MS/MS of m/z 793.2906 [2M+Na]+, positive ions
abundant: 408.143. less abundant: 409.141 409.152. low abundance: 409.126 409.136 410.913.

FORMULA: C21H23NO6
FRAGMENTS: 408.143 C21H23NNaO6+
INSTRUMENT: Bruker timsTOF Pro 2
COLLISION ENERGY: 40 eV
CCS: 260.2
